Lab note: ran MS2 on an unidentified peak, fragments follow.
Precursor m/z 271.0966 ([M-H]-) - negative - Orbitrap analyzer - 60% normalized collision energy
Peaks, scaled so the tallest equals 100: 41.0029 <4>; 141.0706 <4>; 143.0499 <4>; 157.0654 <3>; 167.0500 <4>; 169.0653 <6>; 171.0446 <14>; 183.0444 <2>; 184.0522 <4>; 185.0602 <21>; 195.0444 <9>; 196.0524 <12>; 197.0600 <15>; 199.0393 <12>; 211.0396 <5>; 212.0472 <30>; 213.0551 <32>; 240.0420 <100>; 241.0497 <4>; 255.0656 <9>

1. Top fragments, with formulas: 240.0420 C14H8O4-; 213.0551 C13H9O3-; 212.0472 C13H8O3-
2. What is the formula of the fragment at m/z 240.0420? C14H8O4-
3. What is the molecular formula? C16H16O4
4. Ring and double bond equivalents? 9
5. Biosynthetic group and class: Shikimates and Phenylpropanoids / Stilbenoids
6. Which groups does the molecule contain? phenol, methoxy, benzene ring
7. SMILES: COc1cc(C=Cc2ccc(O)c(O)c2)cc(OC)c1
8. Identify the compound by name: 3'-Hydroxypterostilbene
